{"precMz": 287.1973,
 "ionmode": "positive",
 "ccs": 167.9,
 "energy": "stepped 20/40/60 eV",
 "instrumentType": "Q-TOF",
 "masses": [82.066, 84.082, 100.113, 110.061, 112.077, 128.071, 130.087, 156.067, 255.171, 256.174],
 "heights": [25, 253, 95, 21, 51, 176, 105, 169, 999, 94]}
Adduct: [M+H]+
Formula: C14H26N2O4
Name: 1-[(2-ethyl-2-methoxybutyl)carbamoyl]-3-methylpyrrolidine-3-carboxylic acid
Smiles: CCC(CC)(CNC(=O)N1CCC(C)(C(=O)O)C1)OC
